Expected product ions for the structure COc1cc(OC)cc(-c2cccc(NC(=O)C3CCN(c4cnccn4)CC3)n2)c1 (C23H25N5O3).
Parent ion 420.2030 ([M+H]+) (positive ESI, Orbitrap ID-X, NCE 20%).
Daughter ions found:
108.056|3
162.103|11
190.097|100
231.113|7
420.202|62
